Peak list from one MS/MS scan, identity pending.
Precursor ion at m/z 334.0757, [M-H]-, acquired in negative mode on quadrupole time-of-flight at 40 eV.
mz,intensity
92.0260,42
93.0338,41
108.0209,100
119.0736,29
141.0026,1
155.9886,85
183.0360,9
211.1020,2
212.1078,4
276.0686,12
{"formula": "C16H17NO5S", "smiles": "Cc1ccc(NS(=O)(=O)c2ccc(OCC(=O)O)cc2)cc1C"}
